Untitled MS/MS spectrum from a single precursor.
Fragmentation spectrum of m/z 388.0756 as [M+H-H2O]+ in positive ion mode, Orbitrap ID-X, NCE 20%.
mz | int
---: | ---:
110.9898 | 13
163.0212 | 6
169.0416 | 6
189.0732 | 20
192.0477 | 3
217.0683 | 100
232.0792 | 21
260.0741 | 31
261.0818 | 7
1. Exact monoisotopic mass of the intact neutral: 405.0802
2. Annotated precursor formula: C20H19ClNO3S+
3. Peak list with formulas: 261.0818 C14H15NO2S+, 260.0741 C14H14NO2S+, 232.0792 C13H14NOS+, 192.0477 C10H10NOS+, 169.0416 C9H10ClO+, 163.0212 C9H7OS+
4. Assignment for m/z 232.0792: C13H14NOS+
5. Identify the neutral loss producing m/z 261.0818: C6H4ClO
6. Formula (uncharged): C20H20ClNO4S
7. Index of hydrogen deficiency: 11
8. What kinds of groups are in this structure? amide, alcohol, benzene ring, furan, thiophene, aryl chloride
9. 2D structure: CC(C)(Oc1ccc(Cl)cc1)C(=O)NCC(O)c1ccc(-c2ccsc2)o1
